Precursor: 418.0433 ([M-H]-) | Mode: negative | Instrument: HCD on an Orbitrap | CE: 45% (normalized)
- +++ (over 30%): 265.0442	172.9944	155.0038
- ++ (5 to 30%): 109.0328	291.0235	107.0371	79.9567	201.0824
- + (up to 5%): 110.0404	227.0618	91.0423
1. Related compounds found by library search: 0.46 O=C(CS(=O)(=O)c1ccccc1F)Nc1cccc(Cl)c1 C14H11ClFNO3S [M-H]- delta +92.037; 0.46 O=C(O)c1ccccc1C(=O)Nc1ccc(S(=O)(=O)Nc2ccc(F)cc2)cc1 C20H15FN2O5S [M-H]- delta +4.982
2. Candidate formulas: C19H15ClFN3O3S (-0.2 ppm), C20H19ClNO3PS (-1.4 ppm), C11H19ClN3O10P (+2.2 ppm), C20H10F5N3S (-2.3 ppm), C13H10N9O6P (+3.4 ppm); 130 CHNOPSFCl formulas within 5 ppm
3. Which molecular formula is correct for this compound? C19H15ClFN3O3S
4. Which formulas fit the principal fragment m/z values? 79.9567 O3S-
5. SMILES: O=C(Nc1ccc(Cl)cc1)Nc1ccc(S(=O)(=O)Nc2ccc(F)cc2)cc1
